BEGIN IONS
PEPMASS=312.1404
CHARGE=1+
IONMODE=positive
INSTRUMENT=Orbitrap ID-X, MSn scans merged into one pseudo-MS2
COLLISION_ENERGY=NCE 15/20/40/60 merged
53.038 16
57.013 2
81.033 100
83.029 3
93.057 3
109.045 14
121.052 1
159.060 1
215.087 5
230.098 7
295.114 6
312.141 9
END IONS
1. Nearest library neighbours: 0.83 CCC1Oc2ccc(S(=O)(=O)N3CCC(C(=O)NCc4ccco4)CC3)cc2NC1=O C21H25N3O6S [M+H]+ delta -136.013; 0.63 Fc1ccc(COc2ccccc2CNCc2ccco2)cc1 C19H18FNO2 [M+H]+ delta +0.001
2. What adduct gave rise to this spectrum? [M+H]+
3. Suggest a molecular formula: C19H18FNO2
4. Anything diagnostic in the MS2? 109.045 = fluorobenzyl
5. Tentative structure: Fc1ccccc1COc1cccc(CNCc2ccco2)c1
